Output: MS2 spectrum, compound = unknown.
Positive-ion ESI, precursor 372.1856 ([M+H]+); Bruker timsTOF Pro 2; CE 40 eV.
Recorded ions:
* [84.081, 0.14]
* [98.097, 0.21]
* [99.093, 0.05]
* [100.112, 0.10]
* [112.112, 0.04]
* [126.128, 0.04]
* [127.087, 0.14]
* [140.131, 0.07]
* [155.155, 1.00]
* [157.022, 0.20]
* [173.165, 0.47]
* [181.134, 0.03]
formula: C18H27ClFN3O2
smiles: CC(NC(=O)N1CCN(CC(C)(C)O)C(C)C1)c1c(F)cccc1Cl
